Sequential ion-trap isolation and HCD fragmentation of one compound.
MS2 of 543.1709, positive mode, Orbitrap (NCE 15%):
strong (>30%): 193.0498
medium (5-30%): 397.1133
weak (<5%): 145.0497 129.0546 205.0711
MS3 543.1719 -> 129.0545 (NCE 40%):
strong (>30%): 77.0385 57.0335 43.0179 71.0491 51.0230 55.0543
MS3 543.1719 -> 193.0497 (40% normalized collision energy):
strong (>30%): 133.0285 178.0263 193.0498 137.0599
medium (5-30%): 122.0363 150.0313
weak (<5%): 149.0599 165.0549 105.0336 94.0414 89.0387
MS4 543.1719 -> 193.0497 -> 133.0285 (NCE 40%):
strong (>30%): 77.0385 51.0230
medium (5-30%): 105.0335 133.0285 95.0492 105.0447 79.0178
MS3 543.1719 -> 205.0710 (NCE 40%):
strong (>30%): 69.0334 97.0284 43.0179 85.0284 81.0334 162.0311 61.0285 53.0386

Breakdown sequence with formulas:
C24H31O14+ -(C18H22O11)-> C6H9O3+
C24H31O14+ -(C14H22O10)-> C10H9O4+ -(C2H4O2)-> C8H5O2+
C24H31O14+ -(C16H18O8)-> C8H13O6+
adduct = [M+H]+
formula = C24H30O14
smiles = OC1C(Oc2cc3oc(=O)ccc3cc2OC)OC(COC2OC(C)C(O)C(O)C2O)C(O)C1OC(C)=O
